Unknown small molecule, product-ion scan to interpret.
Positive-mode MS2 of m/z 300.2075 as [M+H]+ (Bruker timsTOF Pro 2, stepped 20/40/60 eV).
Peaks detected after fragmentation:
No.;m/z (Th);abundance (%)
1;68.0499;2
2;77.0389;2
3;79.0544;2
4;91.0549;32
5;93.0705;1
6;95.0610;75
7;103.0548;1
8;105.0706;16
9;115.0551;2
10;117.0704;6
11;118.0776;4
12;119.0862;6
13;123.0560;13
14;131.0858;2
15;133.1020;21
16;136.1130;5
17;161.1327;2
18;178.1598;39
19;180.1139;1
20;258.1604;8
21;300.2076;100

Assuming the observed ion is [M+H]+, M is 300.2075 - 1.0073 = 299.2002 Da.
A 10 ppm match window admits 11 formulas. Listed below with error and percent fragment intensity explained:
C18H25N3O +1.5 ppm, 100%
C15H26FN3O2 -2.3 ppm, 92%
C11H22FN9 +6.7 ppm, 94%
Flag: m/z 123.0560 has no C11H22FN9-derived formula; C18H25N3O gives C6H7N2O+.
Result: C18H25N3O explains the most MS/MS signal at +1.5 ppm, RDBE 8.
Interpreting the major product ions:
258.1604 C15H20N3O+, loss of propene (C3H6)
178.1598 C12H20N+, loss of C6H6N2O
133.1020 C10H13+, loss of C8H13N3O
123.0560 C6H7N2O+, loss of C12H19N
105.0706 C8H9+, loss of C10H17N3O
95.0610 C5H7N2+, loss of C13H19NO
91.0549 C7H7+, loss of C11H19N3O; benzyl/tropylium
Likely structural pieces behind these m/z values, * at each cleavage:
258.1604 *c1ccc(CCCNC(=O)Cc2cnn(C)c2)cc1
178.1598 *NCCCc1ccc(C(C)C)cc1
133.1020 *Cc1ccc(C(C)C)cc1
123.0560 *C(=O)Cc1cnn(C)c1
Identified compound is 2-(1-methyl-1H-pyrazol-4-yl)-N-{3-[4-(propan-2-yl)phenyl]propyl}acetamide; C18H25N3O; CC(C)c1ccc(CCCNC(=O)Cc2cnn(C)c2)cc1
